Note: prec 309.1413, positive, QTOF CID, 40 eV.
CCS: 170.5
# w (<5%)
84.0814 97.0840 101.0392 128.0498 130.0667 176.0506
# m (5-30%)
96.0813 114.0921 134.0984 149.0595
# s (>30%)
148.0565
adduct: [M+H]+
formula: C16H18F2N2O2
groups: amide, alcohol, benzene ring, indole, piperidine, aryl fluoride
name: 2-(6-fluoro-1H-indol-3-yl)-1-[3-fluoro-3-(hydroxymethyl)piperidin-1-yl]ethan-1-one
smiles: O=C(Cc1c[nH]c2cc(F)ccc12)N1CCCC(F)(CO)C1
